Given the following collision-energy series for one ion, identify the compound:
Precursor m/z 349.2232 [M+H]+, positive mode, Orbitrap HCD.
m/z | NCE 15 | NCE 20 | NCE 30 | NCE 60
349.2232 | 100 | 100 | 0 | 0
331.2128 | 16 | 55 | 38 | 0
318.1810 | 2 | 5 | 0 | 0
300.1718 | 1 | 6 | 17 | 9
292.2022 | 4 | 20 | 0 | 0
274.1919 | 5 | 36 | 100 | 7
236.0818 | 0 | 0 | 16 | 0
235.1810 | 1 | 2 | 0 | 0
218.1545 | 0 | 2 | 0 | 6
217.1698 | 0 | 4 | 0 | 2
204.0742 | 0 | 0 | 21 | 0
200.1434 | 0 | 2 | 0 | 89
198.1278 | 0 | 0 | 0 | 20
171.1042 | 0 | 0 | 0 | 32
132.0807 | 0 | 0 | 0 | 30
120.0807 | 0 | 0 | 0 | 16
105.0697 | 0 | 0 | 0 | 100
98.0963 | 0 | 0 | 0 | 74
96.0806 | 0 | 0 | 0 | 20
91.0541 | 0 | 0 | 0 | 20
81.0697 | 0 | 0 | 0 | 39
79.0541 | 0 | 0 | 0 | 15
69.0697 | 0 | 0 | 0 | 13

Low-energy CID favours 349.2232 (C18H29N4O3+), whereas high-energy CID favours 105.0697 (C8H9+).
- Note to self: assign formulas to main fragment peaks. 331.2128 C18H27N4O2+, 300.1718 C17H22N3O2+, 292.2022 C16H26N3O2+, 274.1919 C16H24N3O+, 200.1434 C14H18N+, 198.1278 C14H16N+, 171.1042 C12H13N+, 132.0807 C9H10N+
- MolecularFormula: C18H28N4O3
- Structure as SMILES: CNC(=O)NCC(=O)NCC1CCN(CC(O)c2ccccc2)CC1
- State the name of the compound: N-{[1-(2-hydroxy-2-phenylethyl)piperidin-4-yl]methyl}-2-[(methylcarbamoyl)amino]acetamide
